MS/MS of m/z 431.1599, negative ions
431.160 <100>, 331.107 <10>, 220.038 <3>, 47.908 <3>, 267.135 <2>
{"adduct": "[M-H]-", "neutral_mass": "432.1672", "formula": "C20H24F4N2O4", "fragments": "331.107 C15H15F4N2O2-", "neutral_losses": "C5H8O2 (a Boc group, as isobutene + CO2) to 331.107", "smiles": "CC(C)(C)OC(=O)N1CCC(C(=O)NCC(=O)c2ccc(F)c(C(F)(F)F)c2)CC1", "instrument": "Orbitrap ID-X", "collision_energy": "NCE 20"}
